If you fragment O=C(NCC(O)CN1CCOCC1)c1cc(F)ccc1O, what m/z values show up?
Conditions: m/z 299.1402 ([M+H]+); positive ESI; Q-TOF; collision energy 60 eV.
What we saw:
83.031 = 28%, 98.097 = 3%, 100.077 = 20%, 111.025 = 30%, 126.092 = 6%, 139.020 = 100%, 144.103 = 5%
Collision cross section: 166.2
